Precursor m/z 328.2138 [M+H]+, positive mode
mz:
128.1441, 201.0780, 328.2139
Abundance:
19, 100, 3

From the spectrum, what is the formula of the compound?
C18H25N5O
Which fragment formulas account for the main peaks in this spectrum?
201.0780 C10H9N4O+, 128.1441 C8H18N+
Give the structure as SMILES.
CC(C)CC1CCN(C(=O)Nc2ccnn2Cc2ccccn2)C1
Instrument:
Bruker timsTOF Pro 2
CE:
20 eV
Collision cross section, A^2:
185.5
